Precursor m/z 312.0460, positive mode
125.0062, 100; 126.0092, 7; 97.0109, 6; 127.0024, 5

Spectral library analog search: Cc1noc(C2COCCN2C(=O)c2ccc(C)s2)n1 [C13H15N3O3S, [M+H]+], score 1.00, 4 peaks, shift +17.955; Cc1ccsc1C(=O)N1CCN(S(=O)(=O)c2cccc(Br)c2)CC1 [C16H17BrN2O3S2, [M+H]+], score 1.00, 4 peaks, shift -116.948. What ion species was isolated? [M+H]+. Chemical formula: C14H14ClNO3S. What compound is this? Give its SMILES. COc1cc(OC)c(NC(=O)c2ccc(C)s2)cc1Cl. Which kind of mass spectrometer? Bruker timsTOF Pro 2. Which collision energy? 20/40/60 eV combined. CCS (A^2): 169.5.
